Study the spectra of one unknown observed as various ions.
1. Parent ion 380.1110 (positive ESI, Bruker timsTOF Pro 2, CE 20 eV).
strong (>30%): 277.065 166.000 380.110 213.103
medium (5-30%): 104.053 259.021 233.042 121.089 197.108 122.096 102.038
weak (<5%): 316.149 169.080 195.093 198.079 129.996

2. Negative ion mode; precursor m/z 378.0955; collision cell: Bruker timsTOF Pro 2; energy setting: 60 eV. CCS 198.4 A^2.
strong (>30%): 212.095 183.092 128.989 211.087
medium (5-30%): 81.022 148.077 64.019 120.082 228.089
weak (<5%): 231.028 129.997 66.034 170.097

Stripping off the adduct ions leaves 379.1037 from 380.1110 as [M+H]+; 379.1028 from 378.0955 as [M-H]-.
Formula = C17H21N3O3S2
Fragments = from the [M+H]+ precursor, 277.065 C13H13N2O3S+, 213.103 C13H13N2O+, 166.000 C4H8NO2S2+, 121.089 C8H11N+, 104.053 C4H10NS+
Smiles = Cc1cc(C)cc(NC(=O)c2cc(S(=O)(=O)N3CCSCC3)c[nH]2)c1
Name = N-(3,5-dimethylphenyl)-4-(thiomorpholine-4-sulfonyl)-1H-pyrrole-2-carboxamide
